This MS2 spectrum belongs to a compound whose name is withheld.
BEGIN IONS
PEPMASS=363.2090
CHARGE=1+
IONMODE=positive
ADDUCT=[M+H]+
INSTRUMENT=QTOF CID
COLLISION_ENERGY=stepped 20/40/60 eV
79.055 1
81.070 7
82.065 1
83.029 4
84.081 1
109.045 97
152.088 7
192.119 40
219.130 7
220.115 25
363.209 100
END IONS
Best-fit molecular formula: C20H27FN2O3
Q: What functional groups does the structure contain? carboxylic acid, amide, tertiary amine, benzene ring, piperidine, aryl fluoride
Identify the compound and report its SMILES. O=C(O)C1CCC(NC(=O)C2CCCN(Cc3cccc(F)c3)C2)CC1
